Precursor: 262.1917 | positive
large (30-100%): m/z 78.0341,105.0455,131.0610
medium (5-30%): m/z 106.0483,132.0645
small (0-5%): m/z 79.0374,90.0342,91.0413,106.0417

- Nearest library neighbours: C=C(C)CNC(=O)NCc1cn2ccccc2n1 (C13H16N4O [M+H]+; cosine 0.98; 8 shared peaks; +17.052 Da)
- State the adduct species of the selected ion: [M+H]+
- Molecular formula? C15H23N3O
- Peak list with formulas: 131.0610 C8H7N2+
- 2D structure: CC(C)(C)CC(O)CNCc1cn2ccccc2n1
- Instrument: Bruker timsTOF Pro 2
- Energy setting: 60 eV
- Collision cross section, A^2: 165.3
